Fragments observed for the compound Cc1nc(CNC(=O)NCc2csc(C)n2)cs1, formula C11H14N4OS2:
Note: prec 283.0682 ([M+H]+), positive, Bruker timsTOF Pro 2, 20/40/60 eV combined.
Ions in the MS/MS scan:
70.9965; 10 | 112.0227; 100 | 129.0491; 42 | 155.0281; 21
